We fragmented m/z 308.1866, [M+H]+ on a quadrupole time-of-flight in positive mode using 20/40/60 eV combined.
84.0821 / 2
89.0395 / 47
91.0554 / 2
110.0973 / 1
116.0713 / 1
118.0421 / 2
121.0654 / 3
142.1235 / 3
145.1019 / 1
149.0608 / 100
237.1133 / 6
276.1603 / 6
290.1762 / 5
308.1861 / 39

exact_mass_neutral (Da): 307.1784. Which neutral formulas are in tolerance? C10H25N7O2S (+0.9 ppm), C17H25NO4 (+3.1 ppm), C15H30FNS2 (-3.4 ppm), C15H22FN5O (-4.9 ppm), C10H22FN7O3 (+8.2 ppm); 15 CHNOPSFCl formulas within 10 ppm. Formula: C17H25NO4. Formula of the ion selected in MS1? C17H26NO4+. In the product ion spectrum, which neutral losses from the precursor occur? H2O (water) to 290.1762, CH4O (methanol) to 276.1603. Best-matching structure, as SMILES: COCc1ccc(C(=O)N2CC(COC)OC(C)(C)C2)cc1. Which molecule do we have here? 6-(methoxymethyl)-4-[4-(methoxymethyl)benzoyl]-2,2-dimethylmorpholine.
